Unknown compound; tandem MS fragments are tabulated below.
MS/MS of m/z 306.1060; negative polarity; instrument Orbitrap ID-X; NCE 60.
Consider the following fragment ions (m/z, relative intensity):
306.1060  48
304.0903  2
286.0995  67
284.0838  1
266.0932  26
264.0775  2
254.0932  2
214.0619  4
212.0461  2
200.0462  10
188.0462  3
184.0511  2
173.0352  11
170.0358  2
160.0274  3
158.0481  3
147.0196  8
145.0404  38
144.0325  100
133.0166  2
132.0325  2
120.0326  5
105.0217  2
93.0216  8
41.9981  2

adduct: [M-H]-
precursor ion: C15H14F2N3O2-
fragments: 286.0995 C15H13FN3O2-, 266.0932 C15H12N3O2-, 214.0619 C11H8N3O2-, 200.0462 C10H6N3O2-, 173.0352 C9H5N2O2-, 145.0404 C8H5N2O-, 144.0325 C8H4N2O-
diagnostic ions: 41.9981 = cyanate
formula: C15H15F2N3O2
smiles: O=C(c1ccc2c(=O)[nH]cnc2c1)N1CCC(C(F)F)CC1
